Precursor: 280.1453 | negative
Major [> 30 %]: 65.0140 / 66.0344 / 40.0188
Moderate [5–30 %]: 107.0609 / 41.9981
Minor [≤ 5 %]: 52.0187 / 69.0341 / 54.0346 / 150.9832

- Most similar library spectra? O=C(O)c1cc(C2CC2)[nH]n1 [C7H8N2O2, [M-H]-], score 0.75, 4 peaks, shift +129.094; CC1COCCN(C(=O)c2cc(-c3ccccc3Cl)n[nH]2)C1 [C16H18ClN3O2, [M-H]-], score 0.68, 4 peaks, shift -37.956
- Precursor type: [M-H]-
- How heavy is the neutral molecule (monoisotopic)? 281.1528
- Candidate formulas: C17H19N3O (-0.8 ppm), C9H23N5O3S (+1.5 ppm), C9H21ClFN7 (-1.9 ppm), C12H19F4N3 (+3.8 ppm), C10H16FN9 (+4.6 ppm); 7 CHNOPSFCl formulas within 5 ppm
- Neutral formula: C17H19N3O
- Write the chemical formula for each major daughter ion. 107.0609 C6H7N2-, 66.0344 C4H4N-, 65.0140 C3HN2-, 52.0187 C3H2N-, 41.9981 CNO-
- Report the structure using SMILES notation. O=C(NC(c1ccccc1)C1CC1)c1cc(C2CC2)[nH]n1
- Instrument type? Orbitrap ID-X
- Which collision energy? NCE 60
